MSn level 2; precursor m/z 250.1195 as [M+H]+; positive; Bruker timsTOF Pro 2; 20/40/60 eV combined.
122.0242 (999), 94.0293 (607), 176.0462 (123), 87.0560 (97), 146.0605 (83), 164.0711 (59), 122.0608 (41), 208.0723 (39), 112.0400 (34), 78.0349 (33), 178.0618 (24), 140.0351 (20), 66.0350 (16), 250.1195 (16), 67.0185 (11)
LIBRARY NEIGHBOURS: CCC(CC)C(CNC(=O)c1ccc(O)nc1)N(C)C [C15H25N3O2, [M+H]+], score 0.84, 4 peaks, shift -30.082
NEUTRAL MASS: 249.1113
CANDIDATE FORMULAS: C9H16FN3O4 (-1.0 ppm), C12H15N3O3 (+3.5 ppm), C10H12FN7 (-6.4 ppm), C7H15F4N3O2 (+8.8 ppm); 10 CHNOPSFCl formulas within 10 ppm
FORMULA: C12H15N3O3
FRAGMENTS: 176.0462 C8H6N3O2+, 94.0293 C5H4NO+, 87.0560 C3H7N2O+
SMILES: COCc1noc(-c2ncccc2OC(C)C)n1
NAME: 2-[3-(methoxymethyl)-1,2,4-oxadiazol-5-yl]-3-(propan-2-yloxy)pyridine
